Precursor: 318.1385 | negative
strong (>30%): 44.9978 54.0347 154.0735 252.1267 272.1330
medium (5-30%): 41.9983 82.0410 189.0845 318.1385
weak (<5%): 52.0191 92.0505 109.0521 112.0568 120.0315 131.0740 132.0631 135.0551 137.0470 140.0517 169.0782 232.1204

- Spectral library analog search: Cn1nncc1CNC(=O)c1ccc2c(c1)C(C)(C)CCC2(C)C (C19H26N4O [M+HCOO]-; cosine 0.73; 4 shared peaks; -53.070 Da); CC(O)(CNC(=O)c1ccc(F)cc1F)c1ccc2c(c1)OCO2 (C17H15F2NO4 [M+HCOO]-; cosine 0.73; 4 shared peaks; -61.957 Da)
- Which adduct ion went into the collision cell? [M+HCOO]-
- From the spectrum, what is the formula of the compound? C11H17F2N5O
- Looking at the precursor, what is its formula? C12H18F2N5O3-
- Sum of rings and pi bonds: 5
- Structure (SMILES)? Cn1nncc1CNC(=O)NC1CCC(F)(F)CC1
- Identify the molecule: 1-(4,4-difluorocyclohexyl)-3-[(1-methyl-1H-1,2,3-triazol-5-yl)methyl]urea
- MS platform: Orbitrap ID-X, MSn scans merged into one pseudo-MS2
- Energy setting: merged NCE 15/20/40/60
